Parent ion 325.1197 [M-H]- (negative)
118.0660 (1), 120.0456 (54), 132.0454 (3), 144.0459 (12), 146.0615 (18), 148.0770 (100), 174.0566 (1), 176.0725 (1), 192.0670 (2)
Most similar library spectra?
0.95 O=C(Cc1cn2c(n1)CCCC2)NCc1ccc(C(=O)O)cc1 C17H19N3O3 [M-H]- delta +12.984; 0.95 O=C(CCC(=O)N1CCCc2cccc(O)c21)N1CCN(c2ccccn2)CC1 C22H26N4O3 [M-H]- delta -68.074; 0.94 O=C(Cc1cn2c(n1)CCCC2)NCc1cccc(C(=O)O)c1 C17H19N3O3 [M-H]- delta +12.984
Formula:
C18H18N2O4
RDBE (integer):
11
Give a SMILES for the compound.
NC(=O)c1cccc(COC(=O)c2cc3c([nH]c2=O)CCCC3)c1
Which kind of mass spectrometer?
Bruker timsTOF Pro 2
Energy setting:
60 eV
CCS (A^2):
180.3
